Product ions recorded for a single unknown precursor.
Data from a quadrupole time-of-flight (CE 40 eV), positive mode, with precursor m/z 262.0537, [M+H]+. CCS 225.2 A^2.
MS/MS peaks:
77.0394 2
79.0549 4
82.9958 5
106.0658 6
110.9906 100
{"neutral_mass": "261.0460", "precursor_ion": "C13H12NO3S+", "fragments": "110.9906 C5H3OS+; 106.0658 C7H8N+; 82.9958 C4H3S+; 79.0549 C6H7+", "formula": "C13H11NO3S", "name": "(2S)-2-phenyl-2-[(thiophen-2-yl)formamido]acetic acid", "smiles": "C(=O)(O)C(NC(=O)c1cccs1)c1ccccc1"}
